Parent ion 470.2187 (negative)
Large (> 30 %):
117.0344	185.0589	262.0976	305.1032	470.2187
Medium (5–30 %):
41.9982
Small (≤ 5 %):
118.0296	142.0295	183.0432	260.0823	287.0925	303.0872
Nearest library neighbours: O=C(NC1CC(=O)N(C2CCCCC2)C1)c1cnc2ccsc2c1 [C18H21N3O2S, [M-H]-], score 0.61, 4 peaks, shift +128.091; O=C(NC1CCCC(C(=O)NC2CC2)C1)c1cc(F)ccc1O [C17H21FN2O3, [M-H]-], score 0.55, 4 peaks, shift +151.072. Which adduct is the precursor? [M-H]-. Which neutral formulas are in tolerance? C17H35FN5O7P (+0.3 ppm), C27H29N5O3 (-2.3 ppm), C27H34FNO3S (+3.5 ppm), C20H35ClN7O2P (-3.9 ppm); 75 CHNOPSFCl formulas within 5 ppm. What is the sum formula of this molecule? C27H29N5O3. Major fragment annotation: 305.1032 C17H13N4O2-, 262.0976 C16H12N3O-, 185.0589 C10H7N3O-, 117.0344 C8H5O-, 41.9982 CNO-. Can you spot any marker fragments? 41.9982 = cyanate. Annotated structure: C=CC(=O)N1CCC(C2CCNc3c(C(N)=O)c(-c4ccc(Oc5ccccc5)cc4)nn32)CC1. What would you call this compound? Zanubrutinib. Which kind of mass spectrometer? Orbitrap ID-X, MSn scans merged into one pseudo-MS2. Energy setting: NCE 20/40/45/60 merged.
